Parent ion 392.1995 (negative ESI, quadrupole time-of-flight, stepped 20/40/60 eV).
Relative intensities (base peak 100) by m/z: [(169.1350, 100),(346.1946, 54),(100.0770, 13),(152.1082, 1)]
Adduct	[M+HCOO]-
Neutral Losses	CH2O2 (formic acid from the adduct) to 346.1946
Formula	C19H26FN3O2
Smiles	CCCNC(=O)C1CCCN(C(=O)NC2CCc3cc(F)ccc32)C1
